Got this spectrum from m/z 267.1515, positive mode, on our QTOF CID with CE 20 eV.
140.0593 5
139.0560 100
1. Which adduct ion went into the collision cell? [M+H]+
2. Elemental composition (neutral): C14H19FN2O2
3. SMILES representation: COc1ccc(CNC2CCCCNC2=O)cc1F
